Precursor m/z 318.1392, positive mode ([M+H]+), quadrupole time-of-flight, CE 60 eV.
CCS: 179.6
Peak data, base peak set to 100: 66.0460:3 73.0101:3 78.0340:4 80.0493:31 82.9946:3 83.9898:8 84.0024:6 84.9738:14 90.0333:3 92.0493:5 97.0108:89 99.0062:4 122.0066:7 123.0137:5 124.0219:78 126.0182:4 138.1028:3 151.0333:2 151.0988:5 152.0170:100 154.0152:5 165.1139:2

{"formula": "C15H19N5OS", "smiles": "CC(C)c1nnc2n1CCN(C(=O)c1csc(C3CC3)n1)C2"}
